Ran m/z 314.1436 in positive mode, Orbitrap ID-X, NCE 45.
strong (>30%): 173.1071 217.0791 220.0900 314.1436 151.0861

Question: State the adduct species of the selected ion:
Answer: [M+H]+
Question: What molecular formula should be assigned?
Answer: C16H19N5S
Question: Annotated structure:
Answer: Cc1cc(N)n(-c2nc(C)nc3sc4c(c23)CCC(C)C4)n1
